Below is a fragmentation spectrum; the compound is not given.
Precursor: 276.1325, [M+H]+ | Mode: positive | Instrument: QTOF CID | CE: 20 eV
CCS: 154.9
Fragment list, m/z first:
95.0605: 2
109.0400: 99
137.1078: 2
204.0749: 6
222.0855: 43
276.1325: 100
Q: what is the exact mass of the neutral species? 275.1245. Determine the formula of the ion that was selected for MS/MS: C12H17F3N3O+. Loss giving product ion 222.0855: C4H6. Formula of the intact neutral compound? C12H16F3N3O. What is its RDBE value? 5. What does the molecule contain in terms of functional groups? amide, pyrazole, trifluoromethyl. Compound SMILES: Cn1cc(C(=O)N(CCC(F)(F)F)C2CCC2)cn1.
